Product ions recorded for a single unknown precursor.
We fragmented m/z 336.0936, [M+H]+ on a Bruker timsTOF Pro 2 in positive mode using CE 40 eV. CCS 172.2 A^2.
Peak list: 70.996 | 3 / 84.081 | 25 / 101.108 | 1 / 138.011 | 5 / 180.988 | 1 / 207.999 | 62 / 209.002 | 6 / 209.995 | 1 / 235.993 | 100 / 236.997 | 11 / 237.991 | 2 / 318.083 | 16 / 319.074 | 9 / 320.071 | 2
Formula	C16H18ClN3OS
Smiles	c1cccc(-c2nc(CC(=O)N3CCCC3CN)cs2)c1Cl
